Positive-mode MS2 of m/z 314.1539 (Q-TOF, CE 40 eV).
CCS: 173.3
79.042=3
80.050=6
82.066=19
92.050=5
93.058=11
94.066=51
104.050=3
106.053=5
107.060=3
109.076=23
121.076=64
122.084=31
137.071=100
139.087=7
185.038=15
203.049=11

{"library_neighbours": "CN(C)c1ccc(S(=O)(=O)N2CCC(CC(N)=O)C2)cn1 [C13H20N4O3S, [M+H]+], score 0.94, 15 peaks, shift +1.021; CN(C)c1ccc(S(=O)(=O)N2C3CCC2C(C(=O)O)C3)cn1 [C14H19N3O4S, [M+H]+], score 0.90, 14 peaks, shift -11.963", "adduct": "[M+H]+", "neutral_mass": "313.1460", "formula": "C14H23N3O3S", "smiles": "S(=O)(=O)(c1ccc(N(C)C)nc1)N(C)CCC1CCCO1"}
